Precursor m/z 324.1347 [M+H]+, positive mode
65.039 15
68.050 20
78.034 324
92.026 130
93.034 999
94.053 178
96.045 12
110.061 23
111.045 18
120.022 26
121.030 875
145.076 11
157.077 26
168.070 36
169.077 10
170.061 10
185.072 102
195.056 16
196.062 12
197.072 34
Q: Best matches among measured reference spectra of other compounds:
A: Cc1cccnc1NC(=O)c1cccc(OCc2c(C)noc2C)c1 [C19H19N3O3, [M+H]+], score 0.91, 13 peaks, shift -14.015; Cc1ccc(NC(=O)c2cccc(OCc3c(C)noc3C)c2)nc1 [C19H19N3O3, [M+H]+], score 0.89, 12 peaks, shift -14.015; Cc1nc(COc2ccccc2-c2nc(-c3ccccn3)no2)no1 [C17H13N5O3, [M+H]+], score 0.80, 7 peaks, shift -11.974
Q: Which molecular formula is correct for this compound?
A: C18H17N3O3
Q: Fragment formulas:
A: 121.030 C7H5O2+, 93.034 C6H5O+, 78.034 C5H4N+
Q: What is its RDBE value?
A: 12
Q: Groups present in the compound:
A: amide; benzene ring; pyridine
Q: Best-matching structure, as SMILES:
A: Cc1noc(C)c1COc1cccc(C(=O)Nc2ccccn2)c1
Q: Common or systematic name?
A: 3-[(3,5-dimethyl-1,2-oxazol-4-yl)methoxy]-N-(pyridin-2-yl)benzamide
Q: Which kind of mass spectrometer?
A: Bruker timsTOF Pro 2
Q: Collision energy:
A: 60 eV
Q: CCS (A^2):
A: 168.9
